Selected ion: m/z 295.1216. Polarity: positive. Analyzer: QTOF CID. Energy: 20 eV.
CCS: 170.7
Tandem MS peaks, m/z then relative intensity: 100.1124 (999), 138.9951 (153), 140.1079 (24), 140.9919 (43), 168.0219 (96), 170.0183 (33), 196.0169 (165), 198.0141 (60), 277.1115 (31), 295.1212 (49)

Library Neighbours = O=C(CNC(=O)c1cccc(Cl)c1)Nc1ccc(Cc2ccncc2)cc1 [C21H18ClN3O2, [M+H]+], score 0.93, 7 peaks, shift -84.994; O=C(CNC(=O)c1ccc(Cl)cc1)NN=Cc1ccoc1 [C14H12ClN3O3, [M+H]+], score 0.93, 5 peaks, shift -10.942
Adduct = [M+H]+
Candidate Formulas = C11H20FN2O4P (-0.5 ppm), C12H22O6S (+2.1 ppm), C15H19ClN2O2 (+2.8 ppm), C13H23FO2S2 (+6.7 ppm), C11H23N2O3PS (-8.1 ppm); 33 CHNOPSFCl formulas within 10 ppm
Formula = C15H19ClN2O2
Fragments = 277.1115 C15H18ClN2O+; 196.0169 C9H7ClNO2+; 168.0219 C8H7ClNO+; 138.9951 C7H4ClO+; 100.1124 C6H14N+
Smiles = c1cc(Cl)ccc1C(=O)NCC(=O)N1CCCCCC1
